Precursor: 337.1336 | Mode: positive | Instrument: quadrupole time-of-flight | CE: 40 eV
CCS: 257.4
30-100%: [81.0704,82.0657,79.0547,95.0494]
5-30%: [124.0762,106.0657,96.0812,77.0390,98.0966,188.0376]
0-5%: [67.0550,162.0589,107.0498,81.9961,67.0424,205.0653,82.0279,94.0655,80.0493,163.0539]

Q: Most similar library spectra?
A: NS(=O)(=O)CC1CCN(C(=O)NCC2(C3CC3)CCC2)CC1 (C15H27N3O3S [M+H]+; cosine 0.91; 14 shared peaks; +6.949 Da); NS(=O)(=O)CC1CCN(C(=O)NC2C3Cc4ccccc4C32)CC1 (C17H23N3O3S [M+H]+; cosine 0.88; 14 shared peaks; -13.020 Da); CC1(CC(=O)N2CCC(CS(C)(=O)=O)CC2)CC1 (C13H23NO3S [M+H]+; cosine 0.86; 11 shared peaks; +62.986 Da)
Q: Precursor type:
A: [M+H]+
Q: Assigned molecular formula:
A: C15H20N4O3S
Q: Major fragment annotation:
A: 162.0589 C6H12NO2S+, 98.0966 C6H12N+, 96.0812 C6H10N+, 82.0657 C5H8N+, 81.0704 C6H9+, 79.0547 C6H7+, 77.0390 C6H5+, 67.0550 C5H7+
Q: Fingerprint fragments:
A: 77.0390 = phenyl
Q: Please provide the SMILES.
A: Cc1ccc(-c2noc(N3CCC(CS(N)(=O)=O)CC3)n2)cc1
